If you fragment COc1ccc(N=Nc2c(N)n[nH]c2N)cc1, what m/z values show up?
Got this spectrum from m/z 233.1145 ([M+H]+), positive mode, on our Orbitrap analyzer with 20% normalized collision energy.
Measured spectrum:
70.0398 : 4
122.0599 : 7
123.0677 : 12
125.0591 : 4
135.0552 : 11 = C7H7N2O+
136.0756 : 2
148.0630 : 4
174.0664 : 6
216.0884 : 26 = C10H10N5O+
233.1150 : 100 = C10H13N6O+
